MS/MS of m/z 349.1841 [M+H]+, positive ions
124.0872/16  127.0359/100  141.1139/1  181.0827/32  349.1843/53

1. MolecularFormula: C18H22F2N4O
2. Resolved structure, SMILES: Cn1ncnc1CCCNC(=O)C1(c2ccc(F)cc2F)CCCC1
3. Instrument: Bruker timsTOF Pro 2
4. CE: 20/40/60 eV combined
5. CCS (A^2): 182.8
